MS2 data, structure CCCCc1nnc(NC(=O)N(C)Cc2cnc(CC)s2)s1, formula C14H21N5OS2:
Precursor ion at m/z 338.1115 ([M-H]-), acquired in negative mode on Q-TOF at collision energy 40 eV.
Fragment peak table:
**S, above 30% of base peak** 155.0645 / 223.0658
**M, 5-30%** 100.0226
**W, below 5%** 116.0535 / 121.0768
Collision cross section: 188.7
